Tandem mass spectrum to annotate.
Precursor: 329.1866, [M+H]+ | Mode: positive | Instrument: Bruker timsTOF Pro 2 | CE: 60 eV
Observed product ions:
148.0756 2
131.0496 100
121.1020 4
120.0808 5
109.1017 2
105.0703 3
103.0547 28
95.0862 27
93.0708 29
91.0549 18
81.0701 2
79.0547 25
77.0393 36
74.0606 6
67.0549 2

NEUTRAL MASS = 328.1787
FRAGMENTS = 131.0496 C9H7O+; 103.0547 C8H7+; 95.0862 C7H11+; 93.0708 C7H9+; 77.0393 C6H5+
FORMULA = C19H24N2O3
SMILES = O=C(NCc1coc2ccccc12)NC1CCOC2(CCCC2)C1
